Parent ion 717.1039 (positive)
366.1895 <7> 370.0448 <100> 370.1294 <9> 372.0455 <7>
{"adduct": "[2M+Na]+", "formula": "C17H14ClNO5", "fragments": "370.0448 C17H14ClNNaO5+", "rdbe": "11", "instrument": "Bruker timsTOF Pro 2", "collision_energy": "20 eV", "ccs": "264.8"}
